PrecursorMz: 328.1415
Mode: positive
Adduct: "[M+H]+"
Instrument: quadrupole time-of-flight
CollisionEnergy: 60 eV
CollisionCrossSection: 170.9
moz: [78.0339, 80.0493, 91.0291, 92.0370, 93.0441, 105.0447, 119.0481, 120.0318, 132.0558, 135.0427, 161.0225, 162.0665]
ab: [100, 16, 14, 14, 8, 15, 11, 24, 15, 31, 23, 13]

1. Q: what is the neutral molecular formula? C16H17N5O3
2. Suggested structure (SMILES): COc1ncccc1-c1noc(C2OCCC2Cn2ccnc2)n1
